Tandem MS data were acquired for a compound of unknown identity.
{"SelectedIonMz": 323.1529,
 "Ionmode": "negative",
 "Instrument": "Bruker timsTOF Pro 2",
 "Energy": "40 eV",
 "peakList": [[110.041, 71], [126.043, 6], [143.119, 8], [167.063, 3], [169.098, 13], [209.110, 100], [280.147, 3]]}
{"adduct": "[M-H]-", "neutral_mass": "324.1598", "formula": "C15H21FN4O3", "name": "2-(carbamoylamino)-N-{[(4-fluorophenyl)carbamoyl]methyl}-N-(propan-2-yl)propanamide", "smiles": "CC(NC(N)=O)C(=O)N(CC(=O)Nc1ccc(F)cc1)C(C)C"}
